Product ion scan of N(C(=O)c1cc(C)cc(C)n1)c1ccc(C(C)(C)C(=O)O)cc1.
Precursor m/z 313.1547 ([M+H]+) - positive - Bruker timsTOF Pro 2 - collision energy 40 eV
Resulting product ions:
[mz[106.0659]=100 mz[295.1451]=39 mz[79.0554]=12 mz[134.0975]=10 mz[77.0395]=9 mz[250.1471]=6 mz[124.0766]=5 mz[118.0785]=4 mz[280.1217]=4 mz[117.0706]=2]
Collision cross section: 184.6
